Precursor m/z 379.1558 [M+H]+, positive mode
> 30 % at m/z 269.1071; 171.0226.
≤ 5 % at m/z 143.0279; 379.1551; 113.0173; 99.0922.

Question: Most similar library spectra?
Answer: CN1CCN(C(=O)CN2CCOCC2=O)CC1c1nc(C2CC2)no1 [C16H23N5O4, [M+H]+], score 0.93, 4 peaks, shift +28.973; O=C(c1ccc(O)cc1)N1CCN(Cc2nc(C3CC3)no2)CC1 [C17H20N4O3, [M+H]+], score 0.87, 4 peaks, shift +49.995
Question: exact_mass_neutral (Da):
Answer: 378.1474
Question: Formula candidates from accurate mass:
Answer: C15H26F4O4S (-0.7 ppm), C16H22N6O3S (+2.9 ppm), C16H24F6OS (+8.8 ppm), C10H27FN6O4S2 (-9.0 ppm); 112 CHNOPSFCl formulas within 10 ppm
Question: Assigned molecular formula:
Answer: C16H22N6O3S
Question: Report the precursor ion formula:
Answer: C16H23N6O3S+
Question: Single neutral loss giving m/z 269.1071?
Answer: C5H6N2O
Question: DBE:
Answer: 9
Question: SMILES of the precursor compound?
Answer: Cc1nnc(COCC(=O)N2CCN(C)C(c3nc(C4CC4)no3)C2)s1
Question: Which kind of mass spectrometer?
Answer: Bruker timsTOF Pro 2
Question: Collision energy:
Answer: 20 eV
Question: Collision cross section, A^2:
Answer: 185.0
